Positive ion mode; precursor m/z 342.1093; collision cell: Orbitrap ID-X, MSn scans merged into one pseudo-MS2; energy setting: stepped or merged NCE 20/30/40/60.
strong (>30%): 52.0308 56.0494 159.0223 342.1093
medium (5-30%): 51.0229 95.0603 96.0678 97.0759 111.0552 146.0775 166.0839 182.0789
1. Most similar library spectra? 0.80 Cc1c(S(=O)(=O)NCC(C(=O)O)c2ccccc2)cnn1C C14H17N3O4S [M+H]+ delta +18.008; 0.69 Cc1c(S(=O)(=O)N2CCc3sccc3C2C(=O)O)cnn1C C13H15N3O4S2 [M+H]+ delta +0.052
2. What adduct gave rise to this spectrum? [M+H]+
3. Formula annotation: C12H18F3N3O3S
4. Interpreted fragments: 166.0839 C7H11F3N+; 159.0223 C5H7N2O2S+; 97.0759 C5H9N2+; 56.0494 C3H6N+; 52.0308 C4H4+
5. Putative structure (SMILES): Cc1c(S(=O)(=O)N2CCCC(O)(C(F)(F)F)CC2)cnn1C
